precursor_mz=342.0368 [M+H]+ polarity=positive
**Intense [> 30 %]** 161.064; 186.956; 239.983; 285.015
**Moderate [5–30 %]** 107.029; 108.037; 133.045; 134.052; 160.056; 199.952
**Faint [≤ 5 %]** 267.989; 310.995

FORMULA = C12H13BrFN5O
FRAGMENTS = 285.015 C10H11BrFN4+, 186.956 C7H5BrF+, 108.037 C7H5F+
SMILES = c1cc(F)cc(Br)c1Cn1cc(CNC(=O)NC)nn1
INSTRUMENT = Bruker timsTOF Pro 2
COLLISION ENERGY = stepped 20/40/60 eV
CCS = 167.4
